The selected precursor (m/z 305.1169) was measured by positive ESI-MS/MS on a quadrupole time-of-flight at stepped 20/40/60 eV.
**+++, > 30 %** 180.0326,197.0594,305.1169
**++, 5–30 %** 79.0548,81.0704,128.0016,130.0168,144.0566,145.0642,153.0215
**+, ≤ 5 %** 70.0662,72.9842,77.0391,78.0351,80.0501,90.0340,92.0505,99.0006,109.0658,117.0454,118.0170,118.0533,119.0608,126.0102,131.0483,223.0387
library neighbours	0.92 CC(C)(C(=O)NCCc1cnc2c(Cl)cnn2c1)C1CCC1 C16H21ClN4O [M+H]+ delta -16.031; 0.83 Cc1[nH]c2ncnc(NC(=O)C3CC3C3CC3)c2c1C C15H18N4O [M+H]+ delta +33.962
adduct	[M+H]+
neutral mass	304.1091
formula	C15H17ClN4O
fragments	197.0594 C8H10ClN4+, 180.0326 C8H7ClN3+, 81.0704 C6H9+, 80.0501 C5H6N+, 79.0548 C6H7+
smiles	O=C(NCCc1cnc2c(Cl)cnn2c1)C1CC=CCC1
name	N-(2-{3-chloropyrazolo[1,5-a]pyrimidin-6-yl}ethyl)cyclohex-3-ene-1-carboxamide
